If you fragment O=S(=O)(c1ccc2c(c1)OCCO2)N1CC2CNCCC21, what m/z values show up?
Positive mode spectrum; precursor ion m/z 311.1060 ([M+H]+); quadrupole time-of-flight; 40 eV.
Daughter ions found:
199.0065 [32] <C8H7O4S+>, 163.0508 [9], 151.0394 [16], 135.0444 [100] <C8H7O2+>, 107.0130 [26] <C6H3O2+>, 96.0810 [22] <C6H10N+>, 94.0654 [6] <C6H8N+>, 84.0809 [7] <C5H10N+>, 82.0654 [2] <C5H8N+>, 80.0492 [4] <C5H6N+>
Collision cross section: 171.8
